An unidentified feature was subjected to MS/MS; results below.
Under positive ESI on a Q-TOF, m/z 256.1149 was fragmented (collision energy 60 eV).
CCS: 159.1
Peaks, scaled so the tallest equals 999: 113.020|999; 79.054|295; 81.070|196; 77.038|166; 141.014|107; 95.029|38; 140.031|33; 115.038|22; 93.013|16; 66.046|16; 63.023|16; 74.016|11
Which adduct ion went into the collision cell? [M+H]+
Which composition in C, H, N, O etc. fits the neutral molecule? C13H15F2NO2
Proposed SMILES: O=C(NC1CCC(O)CC1)c1cc(F)cc(F)c1
